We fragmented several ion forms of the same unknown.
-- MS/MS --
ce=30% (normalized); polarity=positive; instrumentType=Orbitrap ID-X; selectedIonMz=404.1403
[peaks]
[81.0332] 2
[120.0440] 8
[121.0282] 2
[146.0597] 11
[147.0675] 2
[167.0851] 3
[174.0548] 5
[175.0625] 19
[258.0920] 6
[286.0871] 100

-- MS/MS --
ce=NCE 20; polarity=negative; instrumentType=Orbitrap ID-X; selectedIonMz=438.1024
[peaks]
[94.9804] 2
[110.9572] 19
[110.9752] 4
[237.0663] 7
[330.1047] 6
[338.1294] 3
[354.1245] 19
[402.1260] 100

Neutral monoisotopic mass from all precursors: 403.1330 from 404.1403 as [M+H]+, 403.1330 from 438.1024 as [M+Cl]-.
{"formula": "C23H18FN3O3", "fragments": "from the [M+Cl]- precursor, 402.1260 C23H17FN3O3-; 354.1245 C22H16N3O2-", "smiles": "c1ccc(F)c(OC(C)C(=O)Nc2ccc(-c3nc(-c4ccccc4)no3)cc2)c1", "name": "2-(2-fluorophenoxy)-N-[4-(3-phenyl-1,2,4-oxadiazol-5-yl)phenyl]propanamide"}
